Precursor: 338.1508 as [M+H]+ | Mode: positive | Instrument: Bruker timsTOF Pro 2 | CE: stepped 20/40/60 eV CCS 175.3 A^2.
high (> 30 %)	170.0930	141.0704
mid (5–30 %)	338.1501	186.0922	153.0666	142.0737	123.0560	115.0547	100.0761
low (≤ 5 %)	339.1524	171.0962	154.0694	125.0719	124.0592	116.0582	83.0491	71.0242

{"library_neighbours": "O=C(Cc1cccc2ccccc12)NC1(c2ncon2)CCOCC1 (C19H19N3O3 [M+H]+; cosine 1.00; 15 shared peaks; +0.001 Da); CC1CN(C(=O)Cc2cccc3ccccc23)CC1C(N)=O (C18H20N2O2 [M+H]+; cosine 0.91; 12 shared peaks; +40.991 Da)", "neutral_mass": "337.1426", "formula": "C19H19N3O3", "fragments": "186.0922 C12H12NO+, 170.0930 C7H12N3O2+, 153.0666 C7H9N2O2+, 141.0704 C11H9+, 123.0560 C6H7N2O+, 100.0761 C5H10NO+", "smiles": "o1cnc(C2(NC(=O)Cc3ccc4ccccc4c3)CCOCC2)n1"}
